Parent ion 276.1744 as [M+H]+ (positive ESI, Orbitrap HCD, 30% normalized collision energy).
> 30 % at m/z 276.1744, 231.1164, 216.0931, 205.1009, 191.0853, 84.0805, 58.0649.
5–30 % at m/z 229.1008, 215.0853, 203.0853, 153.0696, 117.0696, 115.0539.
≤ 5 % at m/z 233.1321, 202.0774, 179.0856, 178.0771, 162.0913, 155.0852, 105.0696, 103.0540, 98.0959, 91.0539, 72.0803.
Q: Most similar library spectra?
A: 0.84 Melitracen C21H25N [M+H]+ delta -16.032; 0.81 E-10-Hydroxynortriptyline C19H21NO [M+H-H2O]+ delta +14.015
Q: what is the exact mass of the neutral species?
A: 275.1674
Q: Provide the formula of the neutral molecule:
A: C20H21N
Q: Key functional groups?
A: tertiary amine; benzene ring
Q: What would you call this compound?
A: cyclobenzaprine
Q: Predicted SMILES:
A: CN(C)CCC=C1c2ccccc2C=Cc2ccccc21
